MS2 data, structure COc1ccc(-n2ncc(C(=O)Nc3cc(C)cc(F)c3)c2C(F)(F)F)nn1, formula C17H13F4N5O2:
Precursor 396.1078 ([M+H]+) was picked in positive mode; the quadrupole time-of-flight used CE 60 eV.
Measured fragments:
<Mz>81.045 83.030 89.039 109.045 173.050 176.041 178.047 194.017 223.043 228.052 248.059 251.039</Mz>
<y>5 54 7 100 4 13 9 4 15 6 10 5</y>
<ann>"C4H5N2+" "" "C7H5+" "" "" "" "" "" "" "" "C10H7FN5O2+" "C10H5F2N4O2+"</ann>
CCS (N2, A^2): 189.6
